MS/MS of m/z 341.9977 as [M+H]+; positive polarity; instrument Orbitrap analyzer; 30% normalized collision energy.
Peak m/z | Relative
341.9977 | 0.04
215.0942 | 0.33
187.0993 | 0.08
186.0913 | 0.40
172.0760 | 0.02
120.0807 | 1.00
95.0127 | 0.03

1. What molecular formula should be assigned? C13H12INO2
2. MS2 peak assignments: 215.0942 C13H13NO2+, 186.0913 C12H12NO+, 120.0807 C8H10N+
3. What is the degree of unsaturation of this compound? 8
4. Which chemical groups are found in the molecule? amide; benzene ring; furan
5. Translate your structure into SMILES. Cc1cc(NC(=O)c2ccco2)c(C)cc1I
